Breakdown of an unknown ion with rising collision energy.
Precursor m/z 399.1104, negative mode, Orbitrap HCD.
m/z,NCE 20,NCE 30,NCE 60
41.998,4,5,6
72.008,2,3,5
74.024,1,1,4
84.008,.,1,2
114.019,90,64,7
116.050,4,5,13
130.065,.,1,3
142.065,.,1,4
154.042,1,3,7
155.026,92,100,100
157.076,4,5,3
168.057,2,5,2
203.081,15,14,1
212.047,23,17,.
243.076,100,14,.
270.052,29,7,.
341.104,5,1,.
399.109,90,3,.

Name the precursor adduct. [M-H]-. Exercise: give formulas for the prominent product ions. 270.052 C12H13ClNO4-, 243.076 C13H11N2O3-, 212.047 C10H11ClNO2-, 203.081 C11H11N2O2-, 116.050 C8H6N-, 114.019 C4H4NO3-. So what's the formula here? C21H21ClN2O4. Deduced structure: Cc1cc(OCC(=O)NC(Cc2c[nH]c3ccccc23)C(=O)O)cc(C)c1Cl.
